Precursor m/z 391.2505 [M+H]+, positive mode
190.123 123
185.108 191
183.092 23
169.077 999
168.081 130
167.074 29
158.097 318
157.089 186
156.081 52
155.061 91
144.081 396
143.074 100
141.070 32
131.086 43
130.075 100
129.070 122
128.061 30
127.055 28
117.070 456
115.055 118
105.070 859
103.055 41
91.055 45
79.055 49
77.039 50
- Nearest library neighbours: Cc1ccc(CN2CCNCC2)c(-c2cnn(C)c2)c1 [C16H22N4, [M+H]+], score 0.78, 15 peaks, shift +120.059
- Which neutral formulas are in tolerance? C21H39FOS2 (+1.5 ppm), C24H30N4O (+3.2 ppm), C13H30N10O4 (-4.9 ppm); 39 CHNOPSFCl formulas within 10 ppm
- Determine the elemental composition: C24H30N4O
- Which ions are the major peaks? 169.077 C11H9N2+, 158.097 C11H12N+, 144.081 C10H10N+, 117.070 C9H9+, 105.070 C8H9+
- Please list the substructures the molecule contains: alcohol, secondary amine, tertiary amine, benzene ring, pyrrolidine, pyrazole
- Please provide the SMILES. Cc1ccc(CNCc2ccccc2CN2CCC(O)C2)c(-c2cnn(C)c2)c1
- MS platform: Bruker timsTOF Pro 2
- Which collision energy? 60 eV
